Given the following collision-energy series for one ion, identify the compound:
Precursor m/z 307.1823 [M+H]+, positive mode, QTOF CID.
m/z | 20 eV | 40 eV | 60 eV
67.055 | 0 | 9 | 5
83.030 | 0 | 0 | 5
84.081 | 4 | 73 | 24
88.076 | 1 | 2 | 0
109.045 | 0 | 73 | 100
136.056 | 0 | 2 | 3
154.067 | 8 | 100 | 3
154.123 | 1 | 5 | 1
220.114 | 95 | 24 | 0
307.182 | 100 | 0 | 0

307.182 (C17H24FN2O2+) rules the low-energy spectrum, and 109.045 (C7H6F+) rules the high-energy one.
- Top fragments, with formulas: 220.114 C13H15FNO+; 154.067 C8H9FNO+; 109.045 C7H6F+; 84.081 C5H10N+
- Molecular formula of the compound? C17H23FN2O2
- Any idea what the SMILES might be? O=C(Cc1ccc(F)cc1)NC1CCCC1N1CCC(O)C1
- What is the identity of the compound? 2-(4-fluorophenyl)-N-[(1R,2S)-2-(3-hydroxypyrrolidin-1-yl)cyclopentyl]acetamide
